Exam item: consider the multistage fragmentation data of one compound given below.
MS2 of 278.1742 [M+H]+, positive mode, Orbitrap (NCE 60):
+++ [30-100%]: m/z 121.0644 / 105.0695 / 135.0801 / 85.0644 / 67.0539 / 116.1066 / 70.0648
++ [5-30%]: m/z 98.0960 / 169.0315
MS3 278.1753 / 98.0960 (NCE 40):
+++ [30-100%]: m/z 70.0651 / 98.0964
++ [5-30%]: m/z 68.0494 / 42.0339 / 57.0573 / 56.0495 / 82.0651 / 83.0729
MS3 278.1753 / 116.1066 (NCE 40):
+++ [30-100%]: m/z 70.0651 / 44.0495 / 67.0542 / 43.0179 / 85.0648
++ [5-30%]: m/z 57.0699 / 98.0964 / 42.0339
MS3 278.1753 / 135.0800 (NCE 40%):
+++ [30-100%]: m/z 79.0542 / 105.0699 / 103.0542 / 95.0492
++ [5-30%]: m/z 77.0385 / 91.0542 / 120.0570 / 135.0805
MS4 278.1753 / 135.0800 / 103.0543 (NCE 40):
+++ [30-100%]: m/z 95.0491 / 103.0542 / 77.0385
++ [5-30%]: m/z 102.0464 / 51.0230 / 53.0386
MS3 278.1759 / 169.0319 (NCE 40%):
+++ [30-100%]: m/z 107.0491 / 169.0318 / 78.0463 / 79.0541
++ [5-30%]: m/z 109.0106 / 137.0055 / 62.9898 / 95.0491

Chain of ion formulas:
C16H24NO3+, minus C10H12O3 gives C6H12N+
C16H24NO3+, minus C10H10O2 gives C6H14NO+
C16H24NO3+, minus C7H13NO2 gives C9H11O+, minus CH4O gives C8H7+
Deduce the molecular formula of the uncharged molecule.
C16H23NO3
Best-matching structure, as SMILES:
COc1cccc(CCC(=O)N(C)CC2CCCO2)c1
